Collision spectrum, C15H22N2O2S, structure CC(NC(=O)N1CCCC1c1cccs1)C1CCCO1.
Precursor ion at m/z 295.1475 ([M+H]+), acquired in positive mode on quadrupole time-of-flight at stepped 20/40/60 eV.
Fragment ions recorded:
strong (>30%): 70.0652 [C4H8N+] 97.0107 [C5H5S+] 137.0425 [C8H9S+] 180.0486 [C9H10NOS+] 295.1481 [C15H23N2O2S+]
medium (5-30%): 103.0544 116.1074 [C6H14NO+] 135.0267 [C8H7S+]
CCS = 162.3
